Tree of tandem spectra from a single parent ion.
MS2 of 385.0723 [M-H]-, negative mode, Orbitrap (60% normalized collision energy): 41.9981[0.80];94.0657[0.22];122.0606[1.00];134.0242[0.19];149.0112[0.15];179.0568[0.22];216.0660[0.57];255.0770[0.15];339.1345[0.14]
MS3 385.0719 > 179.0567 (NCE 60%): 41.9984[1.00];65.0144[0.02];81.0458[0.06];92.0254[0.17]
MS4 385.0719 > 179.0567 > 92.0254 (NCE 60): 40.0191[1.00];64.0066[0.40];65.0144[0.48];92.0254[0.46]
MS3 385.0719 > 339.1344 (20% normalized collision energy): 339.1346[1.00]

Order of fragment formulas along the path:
C16H13N6O4S- -(C9H6N2O2S)-> C7H7N4O2- -(C3H5NO2)-> C4H2N3-
Which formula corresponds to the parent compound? C16H14N6O4S. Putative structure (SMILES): Cn1ccnc1C1(CNC(=O)c2cc3cc[nH]c(=O)c3s2)NC(=O)NC1=O.
